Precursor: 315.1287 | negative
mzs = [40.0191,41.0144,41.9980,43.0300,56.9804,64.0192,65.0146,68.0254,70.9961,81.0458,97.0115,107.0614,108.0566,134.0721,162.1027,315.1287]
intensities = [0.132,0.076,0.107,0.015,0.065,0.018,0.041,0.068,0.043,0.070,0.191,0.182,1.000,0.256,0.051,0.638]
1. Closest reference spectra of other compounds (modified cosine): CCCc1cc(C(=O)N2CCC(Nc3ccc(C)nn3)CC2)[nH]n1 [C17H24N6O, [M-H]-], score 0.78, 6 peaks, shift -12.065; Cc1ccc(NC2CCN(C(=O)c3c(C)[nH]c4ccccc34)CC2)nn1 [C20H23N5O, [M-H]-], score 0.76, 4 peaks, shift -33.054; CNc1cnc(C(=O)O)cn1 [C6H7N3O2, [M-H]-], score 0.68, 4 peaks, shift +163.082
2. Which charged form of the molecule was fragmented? [M-H]-
3. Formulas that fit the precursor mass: C16H20N4OS (+0.6 ppm), C11H23F2N2O4P (-1.2 ppm), C15H24O5S (+4.8 ppm); 22 CHNOPSFCl formulas within 5 ppm
4. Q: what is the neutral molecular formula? C16H20N4OS
5. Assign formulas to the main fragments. 134.0721 C7H8N3-, 108.0566 C5H6N3-, 97.0115 C5H5S-
6. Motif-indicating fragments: 41.9980 = cyanate
7. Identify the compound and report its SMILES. Cc1csc(C(=O)N2CCC(Nc3cc(C)ncn3)CC2)c1
8. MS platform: Orbitrap ID-X, MSn scans merged into one pseudo-MS2
9. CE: NCE 20/40/45/60 merged
